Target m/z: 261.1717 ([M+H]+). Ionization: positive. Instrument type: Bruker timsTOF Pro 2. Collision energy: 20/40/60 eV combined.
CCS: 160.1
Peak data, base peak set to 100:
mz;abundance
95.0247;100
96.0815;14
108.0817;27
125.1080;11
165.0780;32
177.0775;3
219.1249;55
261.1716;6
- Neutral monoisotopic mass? 260.1637
- Give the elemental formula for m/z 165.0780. C7H9N4O+
- What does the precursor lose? C3H6 (propene) to 219.1249
- Formula: C14H20N4O
- Structural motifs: amide; nitrile; pyrazole
- What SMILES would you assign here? CC(C)n1nccc1C(=O)N(CCC#N)CC1CC1
